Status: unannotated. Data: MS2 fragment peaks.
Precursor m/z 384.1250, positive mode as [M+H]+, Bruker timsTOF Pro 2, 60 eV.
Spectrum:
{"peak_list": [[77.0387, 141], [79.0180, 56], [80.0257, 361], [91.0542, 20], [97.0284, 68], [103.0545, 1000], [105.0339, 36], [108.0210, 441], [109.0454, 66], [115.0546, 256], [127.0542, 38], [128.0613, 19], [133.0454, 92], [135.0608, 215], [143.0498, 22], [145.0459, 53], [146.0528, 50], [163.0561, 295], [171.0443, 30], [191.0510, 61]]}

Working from [M+H]+: M = 384.1250 - 1.0073 = 383.1177 Da.
10 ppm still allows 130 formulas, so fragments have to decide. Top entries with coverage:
C18H19F2NO6 -0.8 ppm, 100%
C22H14FN5O -1.3 ppm, 100%
C14H16ClF2N9 -2.1 ppm, 100%
C21H18FNO5 +2.1 ppm, 100%
Fragment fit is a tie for C21H18FNO5 and C18H19F2NO6. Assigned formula C21H18FNO5 (+2.1 ppm, RDBE 13).
Explaining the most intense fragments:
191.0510 C11H8FO2+, loss of C10H11NO3
163.0561 C10H8FO+, loss of C11H11NO4
115.0546 C9H7+, loss of C12H12FNO5
109.0454 C7H6F+, loss of C14H13NO5; fluorobenzyl
108.0210 C6H4O2+, loss of C15H15FNO3
103.0545 C8H7+, loss of C13H12FNO5
97.0284 C5H5O2+, loss of C16H14FNO3
80.0257 C5H4O+, loss of C16H15FNO4
77.0387 C6H5+, loss of C15H14FNO5; phenyl
Which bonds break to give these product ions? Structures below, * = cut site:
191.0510 *c1ccc(COc2ccc(F)cc2)o1
108.0210 *Cc1ccc(C(*)=O)o1
103.0545 *CC(*)c1ccccc1
97.0284 *OCc1ccc(*)o1
So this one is 3-({5-[(4-fluorophenoxy)methyl]furan-2-yl}formamido)-2-phenylpropanoic acid, C21H18FNO5, with SMILES o1c(COc2ccc(F)cc2)ccc1C(=O)NCC(C(=O)O)c1ccccc1.
